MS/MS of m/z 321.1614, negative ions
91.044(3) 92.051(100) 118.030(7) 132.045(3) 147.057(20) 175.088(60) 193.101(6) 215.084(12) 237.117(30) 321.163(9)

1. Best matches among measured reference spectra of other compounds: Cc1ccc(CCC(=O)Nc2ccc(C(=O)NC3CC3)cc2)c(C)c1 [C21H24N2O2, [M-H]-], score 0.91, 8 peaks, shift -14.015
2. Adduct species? [M-H]-
3. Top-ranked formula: C20H22N2O2
4. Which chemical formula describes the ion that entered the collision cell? C20H21N2O2-
5. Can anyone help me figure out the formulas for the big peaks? 237.117 C16H15NO-, 215.084 C12H11N2O2-, 175.088 C10H11N2O-, 147.057 C8H7N2O-, 92.051 C6H6N-
6. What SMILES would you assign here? Cc1ccc(CCC(=O)Nc2ccc(C(=O)NC3CC3)cc2)cc1
7. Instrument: Bruker timsTOF Pro 2
8. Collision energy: 40 eV
9. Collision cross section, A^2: 195.1
